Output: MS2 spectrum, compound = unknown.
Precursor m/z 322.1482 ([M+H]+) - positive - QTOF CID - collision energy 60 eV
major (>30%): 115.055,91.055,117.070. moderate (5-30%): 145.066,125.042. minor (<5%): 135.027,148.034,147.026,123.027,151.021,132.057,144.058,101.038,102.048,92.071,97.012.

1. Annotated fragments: 117.070 C9H9+, 115.055 C9H7+, 91.055 C7H7+
2. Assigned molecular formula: C17H23NO3S
3. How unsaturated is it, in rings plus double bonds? 7
4. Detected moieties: amide, benzene ring
5. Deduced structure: CCC1(CNC(=O)C2Cc3cc(C)ccc3S2(=O)=O)CCC1
